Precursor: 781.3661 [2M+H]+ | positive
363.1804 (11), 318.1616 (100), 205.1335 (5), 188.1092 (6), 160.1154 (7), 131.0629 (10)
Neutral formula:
C21H22N6O2
Determine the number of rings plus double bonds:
14
Translate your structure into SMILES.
C(C(=O)N1CCC(C(N)=O)(c2ccccc2)CC1)c1ccc(-n2cnnn2)cc1
Which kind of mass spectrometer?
Bruker timsTOF Pro 2
CE:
40 eV
Collision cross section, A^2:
273.5
